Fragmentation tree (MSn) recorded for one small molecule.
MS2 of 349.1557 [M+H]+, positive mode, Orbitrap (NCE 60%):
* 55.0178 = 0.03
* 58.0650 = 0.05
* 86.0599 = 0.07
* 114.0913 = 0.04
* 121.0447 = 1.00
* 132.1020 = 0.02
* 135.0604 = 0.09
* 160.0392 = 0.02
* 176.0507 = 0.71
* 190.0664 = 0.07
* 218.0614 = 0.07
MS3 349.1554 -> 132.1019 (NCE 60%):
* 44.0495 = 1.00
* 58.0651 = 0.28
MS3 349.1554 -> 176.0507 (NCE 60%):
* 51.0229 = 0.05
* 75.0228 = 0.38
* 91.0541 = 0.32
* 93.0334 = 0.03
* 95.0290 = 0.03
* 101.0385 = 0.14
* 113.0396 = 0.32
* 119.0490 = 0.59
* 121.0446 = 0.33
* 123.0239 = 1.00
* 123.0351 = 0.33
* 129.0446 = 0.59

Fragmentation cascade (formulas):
C18H22FN2O4+ -(C12H8FNO2)-> C6H14NO2+
C18H22FN2O4+ -(C8H15NO3)-> C10H7FNO+
Formula	C18H21FN2O4
Smiles	O=C(CCc1ncc(-c2ccccc2F)o1)N1CCOCC1CCO
